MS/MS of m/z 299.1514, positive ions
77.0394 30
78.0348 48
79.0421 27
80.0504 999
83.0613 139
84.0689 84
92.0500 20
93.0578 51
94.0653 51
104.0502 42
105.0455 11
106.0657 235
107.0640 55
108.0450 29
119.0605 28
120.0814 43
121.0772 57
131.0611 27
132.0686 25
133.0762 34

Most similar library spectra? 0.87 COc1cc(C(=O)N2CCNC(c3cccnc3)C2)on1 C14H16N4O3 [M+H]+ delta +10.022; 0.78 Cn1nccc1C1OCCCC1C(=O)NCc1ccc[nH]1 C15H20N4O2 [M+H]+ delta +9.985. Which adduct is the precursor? [M+H]+. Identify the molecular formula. C16H18N4O2. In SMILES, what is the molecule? O=C(c1cc(C2CC2)no1)N1CCNC(c2ccncc2)C1. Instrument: Bruker timsTOF Pro 2. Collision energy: 60 eV. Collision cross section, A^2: 175.8.
